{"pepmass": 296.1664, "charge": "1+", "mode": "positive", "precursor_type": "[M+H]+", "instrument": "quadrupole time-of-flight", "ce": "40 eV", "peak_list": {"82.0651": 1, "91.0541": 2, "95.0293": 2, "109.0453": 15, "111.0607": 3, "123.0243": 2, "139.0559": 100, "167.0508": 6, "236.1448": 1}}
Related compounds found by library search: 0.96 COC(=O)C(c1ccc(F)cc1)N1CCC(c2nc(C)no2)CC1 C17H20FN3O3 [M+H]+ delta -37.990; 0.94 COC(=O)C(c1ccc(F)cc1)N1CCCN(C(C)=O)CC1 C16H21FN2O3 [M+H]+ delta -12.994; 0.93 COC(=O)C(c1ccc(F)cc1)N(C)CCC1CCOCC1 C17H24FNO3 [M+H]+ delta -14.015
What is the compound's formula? C16H22FNO3
Annotate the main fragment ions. 167.0508 C9H8FO2+, 139.0559 C8H8FO+, 109.0453 C7H6F+
Please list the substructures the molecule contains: ester, methoxy, tertiary amine, benzene ring, piperidine, aryl fluoride
Translate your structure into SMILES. CCOC1CCN(C(C(=O)OC)c2ccc(F)cc2)CC1
Name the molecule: methyl 2-(4-ethoxypiperidin-1-yl)-2-(4-fluorophenyl)acetate
